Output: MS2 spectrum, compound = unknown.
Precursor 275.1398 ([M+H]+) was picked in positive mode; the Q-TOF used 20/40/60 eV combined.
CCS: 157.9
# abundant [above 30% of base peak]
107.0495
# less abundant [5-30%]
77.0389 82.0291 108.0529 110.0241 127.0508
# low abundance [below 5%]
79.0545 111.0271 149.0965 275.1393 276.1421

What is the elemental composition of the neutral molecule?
C15H18N2O3
Proposed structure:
CC(CCc1ccc(O)cc1)NC(=O)Cc1ccon1
